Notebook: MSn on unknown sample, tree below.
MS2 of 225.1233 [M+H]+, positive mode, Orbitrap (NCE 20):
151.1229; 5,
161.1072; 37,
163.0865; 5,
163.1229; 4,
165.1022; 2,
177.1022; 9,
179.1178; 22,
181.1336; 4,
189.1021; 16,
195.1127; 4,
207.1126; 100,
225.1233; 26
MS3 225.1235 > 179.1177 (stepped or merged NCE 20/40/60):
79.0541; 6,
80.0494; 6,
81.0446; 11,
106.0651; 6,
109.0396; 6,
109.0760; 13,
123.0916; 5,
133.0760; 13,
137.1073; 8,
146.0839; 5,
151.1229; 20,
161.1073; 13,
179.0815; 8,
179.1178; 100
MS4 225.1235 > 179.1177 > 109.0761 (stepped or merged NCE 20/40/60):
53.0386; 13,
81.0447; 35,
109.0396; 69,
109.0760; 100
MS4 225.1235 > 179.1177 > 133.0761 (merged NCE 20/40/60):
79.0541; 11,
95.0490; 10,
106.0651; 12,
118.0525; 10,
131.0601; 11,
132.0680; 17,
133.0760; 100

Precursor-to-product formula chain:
C11H17N2O3+ -(CH2O2)-> C10H15N2O+ -(C4H6O)-> C6H9N2+
C11H17N2O3+ -(CH2O2)-> C10H15N2O+ -(C2H6O)-> C8H9N2+
What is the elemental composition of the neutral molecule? C11H16N2O3. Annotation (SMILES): n1(CC)cc(C(=O)O)c(C2CCOCC2)n1.
